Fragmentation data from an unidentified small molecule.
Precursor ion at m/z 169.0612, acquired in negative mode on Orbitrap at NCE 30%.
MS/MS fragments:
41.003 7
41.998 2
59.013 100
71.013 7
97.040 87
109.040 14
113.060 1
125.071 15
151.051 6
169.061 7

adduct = [M-H]-
formula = C7H10N2O3
smiles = OC(=O)CCC1C(=O)NN=C1C
